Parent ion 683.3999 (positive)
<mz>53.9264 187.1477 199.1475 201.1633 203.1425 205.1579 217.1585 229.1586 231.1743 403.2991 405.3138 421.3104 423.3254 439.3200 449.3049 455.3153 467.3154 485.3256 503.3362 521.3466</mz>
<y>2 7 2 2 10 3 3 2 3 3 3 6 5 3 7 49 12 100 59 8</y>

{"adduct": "[M+H]+", "formula": "C36H58O12", "class": "Lipids and lipid-like molecules > Steroids and steroid derivatives", "groups": "carboxylic acid, alcohol, glycoside", "smiles": "CC1(C)CCC2(C(=O)O)C(O)CC3(C)C(=CCC4C5(C)CC(O)C(OC6OC(CO)C(O)C(O)C6O)C(CO)(CO)C5CCC43C)C2C1", "instrument": "Orbitrap ID-X", "collision_energy": "NCE 20"}
